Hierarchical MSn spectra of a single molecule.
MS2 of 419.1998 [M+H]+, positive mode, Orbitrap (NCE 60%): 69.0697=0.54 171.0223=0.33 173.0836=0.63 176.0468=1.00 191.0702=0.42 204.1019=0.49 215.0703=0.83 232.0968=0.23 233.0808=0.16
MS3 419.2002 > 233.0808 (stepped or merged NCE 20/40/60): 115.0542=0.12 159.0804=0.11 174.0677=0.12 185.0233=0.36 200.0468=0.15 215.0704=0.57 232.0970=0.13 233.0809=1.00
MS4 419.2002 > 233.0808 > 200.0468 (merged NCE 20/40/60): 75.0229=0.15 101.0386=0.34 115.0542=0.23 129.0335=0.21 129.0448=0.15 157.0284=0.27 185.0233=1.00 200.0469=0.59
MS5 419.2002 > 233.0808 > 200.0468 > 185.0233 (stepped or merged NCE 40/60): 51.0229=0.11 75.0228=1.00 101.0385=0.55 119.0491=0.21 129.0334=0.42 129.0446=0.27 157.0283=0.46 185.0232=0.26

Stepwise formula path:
C22H31N2O4S+ -(C9H18N2S)-> C13H13O4+ -(CH5O)-> C12H8O3+ -(CH3)-> C11H5O3+
Formula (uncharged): C22H30N2O4S. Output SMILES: COc1ccc(OC)c(C2NC(=S)NC(C)=C2C(=O)OC2CCC(C)C(C)C2)c1.
